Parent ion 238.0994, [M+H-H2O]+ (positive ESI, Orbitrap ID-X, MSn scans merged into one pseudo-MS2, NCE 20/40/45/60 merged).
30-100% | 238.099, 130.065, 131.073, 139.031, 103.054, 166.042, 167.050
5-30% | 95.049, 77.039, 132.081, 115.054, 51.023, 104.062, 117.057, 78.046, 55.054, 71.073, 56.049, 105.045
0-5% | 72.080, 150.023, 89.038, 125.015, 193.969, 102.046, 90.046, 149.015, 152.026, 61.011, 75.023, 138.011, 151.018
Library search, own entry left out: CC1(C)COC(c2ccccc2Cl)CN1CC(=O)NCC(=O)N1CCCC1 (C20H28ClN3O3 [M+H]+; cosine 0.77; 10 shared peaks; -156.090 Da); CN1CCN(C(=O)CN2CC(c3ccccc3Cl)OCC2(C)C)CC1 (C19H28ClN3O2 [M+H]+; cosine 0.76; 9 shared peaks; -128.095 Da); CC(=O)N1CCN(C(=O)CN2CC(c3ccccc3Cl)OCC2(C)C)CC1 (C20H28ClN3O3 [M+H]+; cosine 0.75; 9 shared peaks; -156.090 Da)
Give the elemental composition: C13H18ClNO2
Assigned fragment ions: 139.031 C8H8Cl+; 131.073 C9H9N+; 130.065 C9H8N+
What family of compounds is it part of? Carbonyl compounds
Proposed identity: hydroxybupropion
Any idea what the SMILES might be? CC(NC(C)(C)CO)C(=O)c1cccc(Cl)c1
